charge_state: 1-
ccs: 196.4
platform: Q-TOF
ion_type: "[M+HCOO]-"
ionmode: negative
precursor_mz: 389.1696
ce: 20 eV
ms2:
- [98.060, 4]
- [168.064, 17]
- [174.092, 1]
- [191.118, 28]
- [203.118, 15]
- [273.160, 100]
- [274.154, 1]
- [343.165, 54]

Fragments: 343.165 C17H22F3N2O2-, 273.160 C16H21N2O2-, 191.118 C11H15N2O-
Formula: C17H23F3N2O2
Groups: alcohol; urea; benzene ring; piperidine; trifluoromethyl
Name: 4-hydroxy-N-(1-phenylbutyl)-4-(trifluoromethyl)piperidine-1-carboxamide
Smiles: CCCC(NC(=O)N1CCC(O)(C(F)(F)F)CC1)c1ccccc1
